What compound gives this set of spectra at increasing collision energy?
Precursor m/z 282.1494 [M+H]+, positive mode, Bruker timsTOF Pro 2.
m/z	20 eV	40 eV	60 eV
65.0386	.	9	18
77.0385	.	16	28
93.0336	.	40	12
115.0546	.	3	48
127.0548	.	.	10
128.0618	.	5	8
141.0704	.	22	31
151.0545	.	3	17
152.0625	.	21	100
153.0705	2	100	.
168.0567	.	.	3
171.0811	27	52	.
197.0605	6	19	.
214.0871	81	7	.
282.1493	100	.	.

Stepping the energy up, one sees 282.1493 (C18H20NO2+) lose its lead to 152.0625 (C12H8+).
1. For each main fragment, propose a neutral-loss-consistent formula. 214.0871 C13H12NO2+; 197.0605 C13H9O2+; 171.0811 C12H11O+; 153.0705 C12H9+; 152.0625 C12H8+; 151.0545 C12H7+; 141.0704 C11H9+; 93.0336 C6H5O+
2. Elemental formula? C18H19NO2
3. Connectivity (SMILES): O=C(NC1CCCC1)c1cccc(Oc2ccccc2)c1
4. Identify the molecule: N-cyclopentyl-3-phenoxybenzamide
